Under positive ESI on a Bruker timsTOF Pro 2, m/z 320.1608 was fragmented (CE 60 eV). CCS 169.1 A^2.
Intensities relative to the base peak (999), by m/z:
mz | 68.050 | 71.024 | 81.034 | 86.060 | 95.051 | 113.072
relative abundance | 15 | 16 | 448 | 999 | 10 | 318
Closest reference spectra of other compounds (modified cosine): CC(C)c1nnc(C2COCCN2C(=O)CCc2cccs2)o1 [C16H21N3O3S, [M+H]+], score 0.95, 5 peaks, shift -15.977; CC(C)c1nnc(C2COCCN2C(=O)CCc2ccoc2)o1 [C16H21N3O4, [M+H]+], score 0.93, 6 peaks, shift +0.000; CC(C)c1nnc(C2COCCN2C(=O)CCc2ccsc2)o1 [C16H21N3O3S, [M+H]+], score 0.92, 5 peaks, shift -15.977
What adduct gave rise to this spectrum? [M+H]+
What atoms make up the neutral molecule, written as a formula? C16H21N3O4
Precursor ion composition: C16H22N3O4+
Structure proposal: CC(C)c1nnc(C2COCCN2C(=O)CCc2ccco2)o1
